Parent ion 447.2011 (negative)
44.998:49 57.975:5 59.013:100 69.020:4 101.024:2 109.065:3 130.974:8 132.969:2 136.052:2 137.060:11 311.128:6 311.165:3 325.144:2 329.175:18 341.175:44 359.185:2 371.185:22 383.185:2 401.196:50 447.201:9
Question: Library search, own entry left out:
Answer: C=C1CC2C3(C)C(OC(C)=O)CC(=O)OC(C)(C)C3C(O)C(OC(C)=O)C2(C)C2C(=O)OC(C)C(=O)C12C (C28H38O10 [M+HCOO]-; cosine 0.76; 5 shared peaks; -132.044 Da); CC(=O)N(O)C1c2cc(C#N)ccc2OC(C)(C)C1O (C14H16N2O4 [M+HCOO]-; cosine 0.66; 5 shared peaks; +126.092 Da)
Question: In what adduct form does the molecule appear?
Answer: [M+HCOO]-
Question: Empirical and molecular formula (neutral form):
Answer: C23H30O6
Question: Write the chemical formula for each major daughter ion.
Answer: 401.196 C23H29O6-, 59.013 C2H3O2-, 44.998 CHO2-
Question: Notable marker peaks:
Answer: 59.013 = acetate or sugar cross-ring ion
Question: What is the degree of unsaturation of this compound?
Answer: 9
Question: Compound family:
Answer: Pregnane steroids
Question: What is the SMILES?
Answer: CC(=O)OCC(=O)C1(O)CCC2C3CCC4=CC(=O)CCC4(C)C3C(=O)CC21C
Question: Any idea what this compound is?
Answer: Cortisone acetate
Question: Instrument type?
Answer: Orbitrap ID-X
Question: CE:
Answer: stepped or merged NCE 15/20/60
